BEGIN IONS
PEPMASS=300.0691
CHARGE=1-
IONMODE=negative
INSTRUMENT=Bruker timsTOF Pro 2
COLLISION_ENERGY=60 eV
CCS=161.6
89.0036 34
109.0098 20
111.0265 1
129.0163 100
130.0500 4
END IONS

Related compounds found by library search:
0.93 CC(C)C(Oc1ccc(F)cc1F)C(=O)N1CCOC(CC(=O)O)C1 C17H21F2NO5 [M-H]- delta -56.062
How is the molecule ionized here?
[M-H]-
From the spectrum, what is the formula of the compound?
C13H13F2NO5
Structure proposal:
O=C(O)C1CN(C(=O)COc2ccc(F)cc2F)CCO1
